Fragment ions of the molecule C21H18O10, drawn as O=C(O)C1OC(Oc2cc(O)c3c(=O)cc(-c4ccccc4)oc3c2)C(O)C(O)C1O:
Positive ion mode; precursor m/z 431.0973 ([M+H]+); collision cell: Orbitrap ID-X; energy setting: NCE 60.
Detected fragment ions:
153.0184[6] = C7H5O4+; 255.0655[100] = C15H11O4+
